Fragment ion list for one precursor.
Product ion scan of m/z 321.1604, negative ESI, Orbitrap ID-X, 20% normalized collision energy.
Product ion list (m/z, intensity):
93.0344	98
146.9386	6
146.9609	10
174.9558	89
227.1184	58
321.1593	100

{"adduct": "[M-H]-", "neutral_mass": "322.1681", "precursor_ion": "C20H21N2O2-", "fragments": "227.1184 C14H15N2O-; 93.0344 C6H5O-", "formula": "C20H22N2O2", "rdbe": "11", "groups": "secondary amine; benzene ring; pyridine", "smiles": "Cc1ccc2[nH]c(CNCCCOc3ccccc3)cc(=O)c2c1"}
